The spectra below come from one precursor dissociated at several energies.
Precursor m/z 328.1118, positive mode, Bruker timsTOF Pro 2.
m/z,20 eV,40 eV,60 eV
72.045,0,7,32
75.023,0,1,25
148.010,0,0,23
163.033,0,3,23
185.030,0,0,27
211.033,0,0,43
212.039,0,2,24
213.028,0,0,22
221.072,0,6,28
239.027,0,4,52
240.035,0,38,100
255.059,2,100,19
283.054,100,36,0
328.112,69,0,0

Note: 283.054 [C15H11N2O2S+] is the top peak at low CE, replaced by 240.035 [C13H8N2OS+] once the energy is high.
ADDUCT	[M+H]+
FRAGMENTS	283.054 C15H11N2O2S+, 255.059 C14H11N2OS+, 240.035 C13H8N2OS+, 239.027 C13H7N2OS+, 212.039 C12H8N2S+, 211.033 C12H7N2S+, 163.033 C8H7N2S+, 148.010 C7H4N2S+
FORMULA	C17H17N3O2S
NAME	3-({6-ethylthieno[2,3-d]pyrimidin-4-yl}oxy)-N,N-dimethylbenzamide
SMILES	CCc1cc2c(Oc3cccc(C(=O)N(C)C)c3)ncnc2s1
